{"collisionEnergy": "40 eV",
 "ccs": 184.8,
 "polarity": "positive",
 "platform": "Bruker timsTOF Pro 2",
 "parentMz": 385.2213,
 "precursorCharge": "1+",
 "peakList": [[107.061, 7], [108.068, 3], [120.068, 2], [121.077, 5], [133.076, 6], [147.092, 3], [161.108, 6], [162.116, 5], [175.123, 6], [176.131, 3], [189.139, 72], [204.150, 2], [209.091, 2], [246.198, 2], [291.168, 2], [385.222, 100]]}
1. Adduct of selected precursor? [M+H]+
2. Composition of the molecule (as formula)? C19H27F3N4O
3. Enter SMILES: CN(CCC1CCN(c2ccncc2)CC1)C1CCN(CC(F)(F)F)C1=O
